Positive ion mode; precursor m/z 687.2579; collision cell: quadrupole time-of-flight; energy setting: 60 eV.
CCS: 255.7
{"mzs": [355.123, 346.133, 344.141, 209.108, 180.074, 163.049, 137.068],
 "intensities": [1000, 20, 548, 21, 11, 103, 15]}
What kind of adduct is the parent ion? [2M+Na]+. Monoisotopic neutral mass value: 332.1336. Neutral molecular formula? C18H18F2N2O2. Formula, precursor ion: C36H36F4N4NaO4+. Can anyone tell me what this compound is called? 2-(2,5-difluorophenyl)-N-{2-[(3-methylphenyl)formamido]ethyl}acetamide. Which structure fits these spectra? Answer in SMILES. Cc1cccc(C(=O)NCCNC(=O)Cc2cc(F)ccc2F)c1.
